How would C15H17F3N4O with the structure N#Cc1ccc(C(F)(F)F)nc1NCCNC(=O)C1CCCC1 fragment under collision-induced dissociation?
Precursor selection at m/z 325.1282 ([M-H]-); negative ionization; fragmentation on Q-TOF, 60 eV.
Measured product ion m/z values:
- dominant (30-100%): 116.0256 [C6H2N3-]	186.0289 [C7H3F3N3-]
- intermediate (5-30%): 89.0149	159.0187 [C6H2F3N2-]
- minor (0-5%): 65.0153	91.0303	166.0215 [C7H2F2N3-]
